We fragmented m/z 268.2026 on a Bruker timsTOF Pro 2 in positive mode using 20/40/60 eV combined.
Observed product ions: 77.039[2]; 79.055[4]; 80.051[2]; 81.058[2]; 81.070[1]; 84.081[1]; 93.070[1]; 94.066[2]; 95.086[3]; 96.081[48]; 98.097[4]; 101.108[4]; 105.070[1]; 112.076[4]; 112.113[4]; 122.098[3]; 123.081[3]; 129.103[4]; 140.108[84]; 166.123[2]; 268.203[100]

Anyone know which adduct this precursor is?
[M+H]+
Determine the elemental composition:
C14H25N3O2
Structure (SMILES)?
CC1(C)C(=O)NCCN1C(=O)CC1CCCNCC1
Which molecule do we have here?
4-[2-(azepan-4-yl)acetyl]-3,3-dimethylpiperazin-2-one
